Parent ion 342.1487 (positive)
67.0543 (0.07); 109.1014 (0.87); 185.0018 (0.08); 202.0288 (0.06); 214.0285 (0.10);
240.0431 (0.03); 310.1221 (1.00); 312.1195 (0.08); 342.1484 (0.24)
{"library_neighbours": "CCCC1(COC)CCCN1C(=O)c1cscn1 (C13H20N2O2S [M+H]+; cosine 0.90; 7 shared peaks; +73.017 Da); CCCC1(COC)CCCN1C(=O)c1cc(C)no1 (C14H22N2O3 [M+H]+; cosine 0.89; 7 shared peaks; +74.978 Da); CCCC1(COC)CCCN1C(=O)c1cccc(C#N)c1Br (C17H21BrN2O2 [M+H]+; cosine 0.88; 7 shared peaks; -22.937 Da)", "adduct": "[M+H]+", "neutral_mass": "341.1409", "formula": "C15H23N3O4S", "neutral_losses": "CH4O (methanol) to 310.1221", "smiles": "CCCC1(COC)CCCN1C(=O)c1ccnc(S(N)(=O)=O)c1", "name": "4-[2-(methoxymethyl)-2-propylpyrrolidine-1-carbonyl]pyridine-2-sulfonamide", "instrument": "Bruker timsTOF Pro 2", "collision_energy": "20 eV", "ccs": "183.6"}
